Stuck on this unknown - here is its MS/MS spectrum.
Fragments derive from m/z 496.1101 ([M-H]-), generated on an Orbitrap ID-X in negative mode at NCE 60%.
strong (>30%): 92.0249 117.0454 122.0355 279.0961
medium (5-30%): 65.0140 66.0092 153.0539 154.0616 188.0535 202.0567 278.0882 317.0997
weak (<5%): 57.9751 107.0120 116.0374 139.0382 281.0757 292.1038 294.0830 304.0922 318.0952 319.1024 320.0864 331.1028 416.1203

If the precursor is [M-H]-, then M = 496.1101 + 1.0073 = 497.1174 Da.
Taking C23H23N5O4S2 from the 211 candidates at 5 ppm (-3.6 ppm error, RDBE 15).
Major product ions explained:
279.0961 C17H15N2S-, loss of C6H7N3O4S
154.0616 C6H8N3O2-, loss of C17H14N2O2S2
122.0355 C5H4N3O-, loss of C18H18N2O3S2
92.0249 C4H2N3-, loss of C19H20N2O4S2
Give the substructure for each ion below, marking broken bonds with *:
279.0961 *c1ccc(Nc2nc(-c3ccc(CC)cc3)cs2)cc1
154.0616 *Nc1cc(OC)nc(OC)n1
Note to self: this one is CCc1ccc(-c2csc(Nc3ccc(S(=O)(=O)Nc4cc(OC)nc(OC)n4)cc3)n2)cc1, C23H23N5O4S2.
